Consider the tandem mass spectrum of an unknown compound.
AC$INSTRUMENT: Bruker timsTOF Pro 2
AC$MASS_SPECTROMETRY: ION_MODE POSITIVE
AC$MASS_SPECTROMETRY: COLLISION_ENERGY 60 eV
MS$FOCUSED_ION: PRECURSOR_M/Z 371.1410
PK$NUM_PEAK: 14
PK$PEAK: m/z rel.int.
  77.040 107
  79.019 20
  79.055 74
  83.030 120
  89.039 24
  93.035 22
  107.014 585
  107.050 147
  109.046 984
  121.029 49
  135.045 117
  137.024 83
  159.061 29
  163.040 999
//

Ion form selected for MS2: [M+H]+. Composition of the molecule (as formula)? C20H19FN2O4. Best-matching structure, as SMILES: O=C1CN(C(=O)c2cccc3c2OCCO3)CCN1Cc1cccc(F)c1.
